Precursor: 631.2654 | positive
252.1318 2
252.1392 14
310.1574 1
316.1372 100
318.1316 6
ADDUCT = [2M+H]+
FORMULA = C18H21NO2S
PRECURSOR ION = C36H43N2O4S2+
FRAGMENTS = 316.1372 C18H22NO2S+, 252.1392 C17H18NO+
SMILES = Cc1ccc(CC(=O)Nc2cccc(CS(C)=O)c2C)cc1
INSTRUMENT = Bruker timsTOF Pro 2
COLLISION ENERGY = 20 eV
CCS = 245.2
